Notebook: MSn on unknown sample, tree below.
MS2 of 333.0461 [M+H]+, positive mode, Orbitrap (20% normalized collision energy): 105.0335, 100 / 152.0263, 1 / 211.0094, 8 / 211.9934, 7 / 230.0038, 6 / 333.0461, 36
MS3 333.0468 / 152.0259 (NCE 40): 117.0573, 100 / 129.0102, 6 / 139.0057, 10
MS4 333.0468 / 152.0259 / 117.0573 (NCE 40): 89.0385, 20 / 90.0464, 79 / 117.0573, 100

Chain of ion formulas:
C16H14ClN2O2S+, minus C8H7NO2S gives C8H7ClN+, minus Cl gives C8H7N+
{"formula": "C16H13ClN2O2S", "smiles": "O=C(c1ccccc1)N1CC(O)N(c2ccc(Cl)cc2)C1=S"}
